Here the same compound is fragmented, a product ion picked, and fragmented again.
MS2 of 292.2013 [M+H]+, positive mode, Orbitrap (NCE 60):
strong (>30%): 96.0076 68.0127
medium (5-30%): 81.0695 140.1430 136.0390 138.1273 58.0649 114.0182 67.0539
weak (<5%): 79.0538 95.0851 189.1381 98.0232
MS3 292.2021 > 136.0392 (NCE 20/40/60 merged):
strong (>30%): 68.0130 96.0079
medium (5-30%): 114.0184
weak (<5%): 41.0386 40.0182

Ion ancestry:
C16H26N3O2+ -(C9H20N2)-> C7H6NO2+
Question: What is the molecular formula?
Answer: C16H25N3O2
Question: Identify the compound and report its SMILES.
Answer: C1N(C(=O)c2conc2C(C)(C)N)CCC12CCCCC2
